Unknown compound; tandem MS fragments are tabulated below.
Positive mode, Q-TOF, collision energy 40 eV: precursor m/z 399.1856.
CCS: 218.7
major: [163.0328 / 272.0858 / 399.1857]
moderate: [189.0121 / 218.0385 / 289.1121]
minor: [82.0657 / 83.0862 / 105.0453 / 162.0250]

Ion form [M+H]+; neutral M computed as 399.1856 - 1.0073 = 398.1783.
Of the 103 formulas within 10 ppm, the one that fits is C21H26N4O2S (+1.7 ppm, RDBE 11).
Sub-formulas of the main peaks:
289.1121 C14H17N4OS+, loss of C7H10O
272.0858 C14H14N3OS+, loss of C7H13NO
218.0385 C10H8N3OS+, loss of C11H19NO
189.0121 C9H5N2OS+, loss of C12H22N2O
163.0328 C8H7N2S+, loss of C13H20N2O2
Possible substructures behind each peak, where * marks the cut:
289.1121 *NC1CCN(C(=O)c2cnc(-c3ccncc3)s2)CC1
272.0858 *C1CCN(C(=O)c2cnc(-c3ccncc3)s2)CC1
189.0121 *C(=O)c1cnc(-c2ccncc2)s1
163.0328 *c1cnc(-c2ccncc2)s1
The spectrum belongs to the C21H26N4O2S compound O=C(CC1CCCC1)NC1CCN(C(=O)c2cnc(-c3ccncc3)s2)CC1.
